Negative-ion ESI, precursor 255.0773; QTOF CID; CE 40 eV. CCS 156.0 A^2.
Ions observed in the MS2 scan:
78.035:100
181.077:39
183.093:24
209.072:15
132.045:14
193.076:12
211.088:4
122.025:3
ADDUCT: [M-H]-
FORMULA: C14H12N2O3
PRECURSOR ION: C14H11N2O3-
FRAGMENTS: 183.093 C12H11N2-; 181.077 C12H9N2-; 78.035 C5H4N-
GROUPS: carboxylic acid; amide; benzene ring; pyridine
SMILES: Cc1cccc(C(=O)O)c1NC(=O)c1ccncc1
